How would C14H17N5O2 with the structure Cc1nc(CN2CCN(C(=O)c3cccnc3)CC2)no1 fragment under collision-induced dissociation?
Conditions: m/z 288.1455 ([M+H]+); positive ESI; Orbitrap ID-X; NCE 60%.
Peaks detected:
106.0285 100 C6H4NO+
78.0335 54 C5H4N+
96.0441 13 C5H6NO+
149.0708 9 C8H9N2O+
175.0867 6 C10H11N2O+
98.0836 4 C5H10N2+
51.0228 3 C4H3+
108.0442 2 C6H6NO+
